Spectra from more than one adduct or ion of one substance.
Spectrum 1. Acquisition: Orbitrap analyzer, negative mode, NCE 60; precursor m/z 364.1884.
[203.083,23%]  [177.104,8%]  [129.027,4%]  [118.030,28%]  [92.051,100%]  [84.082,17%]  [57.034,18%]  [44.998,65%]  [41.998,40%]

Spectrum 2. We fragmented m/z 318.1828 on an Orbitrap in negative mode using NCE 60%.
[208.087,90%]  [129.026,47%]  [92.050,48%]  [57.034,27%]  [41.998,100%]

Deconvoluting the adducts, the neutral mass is 319.1902 from 364.1884 as [M+HCOO]-; 319.1901 from 318.1828 as [M-H]-.
Formula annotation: C17H25N3O3
Note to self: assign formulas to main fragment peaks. from the [M-H]- precursor, 92.050 C6H6N-; 57.034 C3H5O-; 41.998 CNO-
Deduced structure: CCCNC(=O)c1cccc(NC(=O)N2CCOCC(C)C2)c1
